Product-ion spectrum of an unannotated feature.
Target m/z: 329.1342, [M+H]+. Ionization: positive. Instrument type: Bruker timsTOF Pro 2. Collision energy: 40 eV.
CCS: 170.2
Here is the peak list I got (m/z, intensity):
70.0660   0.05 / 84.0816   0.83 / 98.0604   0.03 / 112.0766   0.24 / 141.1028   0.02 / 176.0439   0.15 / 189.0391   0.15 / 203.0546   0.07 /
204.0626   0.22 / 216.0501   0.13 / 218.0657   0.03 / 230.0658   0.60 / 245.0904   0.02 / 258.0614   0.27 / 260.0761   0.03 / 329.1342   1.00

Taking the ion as [M+H]+, the neutral mass is 329.1342 - 1.0073 = 328.1269 Da.
Got 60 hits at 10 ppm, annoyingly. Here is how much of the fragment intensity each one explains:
C10H16F4N6O2 -0.5 ppm, 100%
C13H15F3N6O +3.0 ppm, 100%
C15H16N6O3 -4.5 ppm, 100%
Tie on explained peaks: C13H15F3N6O vs C15H16N6O3. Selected C13H15F3N6O at +3.0 ppm, RDBE 8.
Can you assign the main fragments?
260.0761 C9H9F3N5O+, loss of C4H7N
258.0614 C9H7F3N5O+, loss of pyrrolidine (C4H9N)
230.0658 C8H7F3N5+, loss of C5H9NO
218.0657 C7H7F3N5+, loss of C6H9NO
216.0501 C7H5F3N5+, loss of C6H11NO
189.0391 C6H4F3N4+, loss of C7H12N2O
112.0766 C6H10NO+, loss of C7H6F3N5
84.0816 C5H10N+, loss of C8H6F3N5O
70.0660 C4H8N+, loss of C9H8F3N5O; pyrrolinium (proline/pyrrolidine immonium)
Best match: 2-{methyl[5-(trifluoromethyl)-[1,2,4]triazolo[1,5-a]pyrimidin-7-yl]amino}-1-(pyrrolidin-1-yl)ethan-1-one (C13H15F3N6O), SMILES FC(F)(F)c1cc(N(C)CC(=O)N2CCCC2)n2ncnc2n1
